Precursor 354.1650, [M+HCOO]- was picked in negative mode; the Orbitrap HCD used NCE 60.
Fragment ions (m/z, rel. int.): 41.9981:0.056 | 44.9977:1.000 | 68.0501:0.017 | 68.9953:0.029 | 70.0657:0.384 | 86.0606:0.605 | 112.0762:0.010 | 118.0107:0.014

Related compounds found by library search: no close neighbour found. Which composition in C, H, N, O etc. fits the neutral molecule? C13H22F3N3O2. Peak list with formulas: 86.0606 C4H8NO-, 70.0657 C4H8N-, 41.9981 CNO-. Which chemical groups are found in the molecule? amide; urea; trifluoromethyl. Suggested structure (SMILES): CC(C)C(=O)N1CCCN(C(=O)NC(C)C(F)(F)F)CC1.
